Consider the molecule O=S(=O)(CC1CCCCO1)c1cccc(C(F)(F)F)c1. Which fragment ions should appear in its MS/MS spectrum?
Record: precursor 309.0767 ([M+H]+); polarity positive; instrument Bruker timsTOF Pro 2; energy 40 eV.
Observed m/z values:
77.0387 12 C6H5+
79.0541 71 C6H7+
81.0699 100 C6H9+
127.0354 4 C7H5F2+
145.0253 5 C7H4F3+
164.9989 7
192.9932 22 C7H4F3OS+
211.0028 6 C10H5F2OS+
